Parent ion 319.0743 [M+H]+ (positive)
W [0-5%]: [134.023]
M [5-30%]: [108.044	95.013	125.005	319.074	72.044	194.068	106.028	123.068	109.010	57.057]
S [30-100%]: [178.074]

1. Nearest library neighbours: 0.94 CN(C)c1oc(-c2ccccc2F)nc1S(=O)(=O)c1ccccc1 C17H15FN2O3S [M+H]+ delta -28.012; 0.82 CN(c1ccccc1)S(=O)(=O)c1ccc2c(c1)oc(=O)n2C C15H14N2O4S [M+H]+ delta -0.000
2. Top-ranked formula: C15H14N2O4S
3. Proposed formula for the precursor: C15H15N2O4S+
4. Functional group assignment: sulfone, benzene ring, furan
5. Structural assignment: CN(C)c1oc(-c2ccco2)nc1S(=O)(=O)c1ccccc1
6. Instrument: Orbitrap ID-X
7. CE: merged NCE 20/30/60
